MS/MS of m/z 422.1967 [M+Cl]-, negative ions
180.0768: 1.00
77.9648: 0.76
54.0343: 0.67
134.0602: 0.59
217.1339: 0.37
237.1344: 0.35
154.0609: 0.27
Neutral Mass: 387.2270
Formula: C20H29N5O3
Fragments: 217.1339 C13H17N2O-; 54.0343 C3H4N-
Class: Diazinanes / Piperazines
Groups: methoxy, tertiary amine, aniline nitrogen, benzene ring, piperazine, pyrimidine
Smiles: COc1ccccc1N1CCN(CCCNc2cc(=O)n(C)c(=O)n2C)CC1
Name: urapidil
Instrument: Orbitrap ID-X
Collision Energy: NCE 60%
